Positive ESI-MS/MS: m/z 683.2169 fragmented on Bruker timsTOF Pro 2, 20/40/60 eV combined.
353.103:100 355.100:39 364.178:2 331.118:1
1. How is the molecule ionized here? [2M+Na]+
2. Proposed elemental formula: C18H19ClN2O2
